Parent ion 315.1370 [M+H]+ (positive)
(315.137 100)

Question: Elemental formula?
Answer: C17H19ClN4
Question: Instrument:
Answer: Orbitrap ID-X
Question: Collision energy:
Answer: 20% (normalized)
